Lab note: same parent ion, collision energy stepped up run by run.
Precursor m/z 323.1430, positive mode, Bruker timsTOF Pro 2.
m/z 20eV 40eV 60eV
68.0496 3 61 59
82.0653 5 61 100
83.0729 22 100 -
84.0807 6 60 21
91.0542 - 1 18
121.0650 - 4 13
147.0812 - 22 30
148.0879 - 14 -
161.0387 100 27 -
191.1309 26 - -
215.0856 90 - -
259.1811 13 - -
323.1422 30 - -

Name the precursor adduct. [M+H]+
What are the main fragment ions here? 215.0856 C9H15N2O2S+; 191.1309 C12H17NO+; 148.0879 C10H12O+; 147.0812 C10H11O+; 121.0650 C8H9O+; 91.0542 C7H7+; 84.0807 C5H10N+; 83.0729 C5H9N+
Neutral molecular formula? C16H22N2O3S
SMILES: COc1ccc(C2CCN(S(=O)(=O)CCCC#N)CC2)cc1
